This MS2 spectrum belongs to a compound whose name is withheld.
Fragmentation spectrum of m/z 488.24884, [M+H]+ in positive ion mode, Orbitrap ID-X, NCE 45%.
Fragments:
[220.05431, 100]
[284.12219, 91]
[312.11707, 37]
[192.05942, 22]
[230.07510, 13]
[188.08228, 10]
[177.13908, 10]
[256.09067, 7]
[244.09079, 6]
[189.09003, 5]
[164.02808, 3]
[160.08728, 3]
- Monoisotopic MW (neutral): 487.2406
- Assign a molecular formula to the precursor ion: C28H34N5OS+
- Composition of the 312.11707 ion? C17H18N3OS+
- What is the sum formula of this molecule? C28H33N5OS
- Name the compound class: Organoheterocyclic compounds > Diazinanes > Piperazines
- Structural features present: amide, aniline nitrogen, benzene ring, piperidine, piperazine
- So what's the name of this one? 2-{3-[4-(3-METHYLPHENYL)PIPERAZINE-1-CARBONYL]PIPERIDIN-1-YL}-3-[(4-METHYLPHENYL)SULFANYL]PYRAZINE
- Suggested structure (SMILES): Cc1ccc(Sc2nccnc2N2CCCC(C(=O)N3CCN(c4cccc(C)c4)CC3)C2)cc1
